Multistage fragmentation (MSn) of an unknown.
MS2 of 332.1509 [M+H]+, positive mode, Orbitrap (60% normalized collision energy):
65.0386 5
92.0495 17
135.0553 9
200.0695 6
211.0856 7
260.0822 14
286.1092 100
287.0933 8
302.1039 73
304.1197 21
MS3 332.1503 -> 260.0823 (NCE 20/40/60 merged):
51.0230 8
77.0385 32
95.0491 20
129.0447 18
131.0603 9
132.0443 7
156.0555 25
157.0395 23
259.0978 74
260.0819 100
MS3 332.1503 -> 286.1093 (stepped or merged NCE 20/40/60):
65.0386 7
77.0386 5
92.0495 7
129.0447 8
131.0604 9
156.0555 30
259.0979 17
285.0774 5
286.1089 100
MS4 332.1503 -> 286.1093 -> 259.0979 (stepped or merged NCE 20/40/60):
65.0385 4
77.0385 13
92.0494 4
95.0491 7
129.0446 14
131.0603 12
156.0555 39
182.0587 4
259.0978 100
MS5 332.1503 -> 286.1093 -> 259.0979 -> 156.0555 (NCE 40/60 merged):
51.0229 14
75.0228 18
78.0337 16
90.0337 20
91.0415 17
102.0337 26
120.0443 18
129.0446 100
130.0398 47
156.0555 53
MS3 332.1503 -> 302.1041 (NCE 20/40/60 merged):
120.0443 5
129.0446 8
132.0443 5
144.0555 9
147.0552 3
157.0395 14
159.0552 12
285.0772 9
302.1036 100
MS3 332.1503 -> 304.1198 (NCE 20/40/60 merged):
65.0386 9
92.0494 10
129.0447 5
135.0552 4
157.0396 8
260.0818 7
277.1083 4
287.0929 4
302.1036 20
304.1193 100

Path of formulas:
C19H18N5O+ -(C2H6O)-> C17H12N5+ -(CHN)-> C16H11N4+
C19H18N5O+ -(C2H6)-> C17H12N5O+
C19H18N5O+ -(C2H4)-> C17H14N5O+
- Write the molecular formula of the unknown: C19H17N5O
- Molecular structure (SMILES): CCOc1ccccc1Nc1ncnc2c1cnn2-c1ccccc1
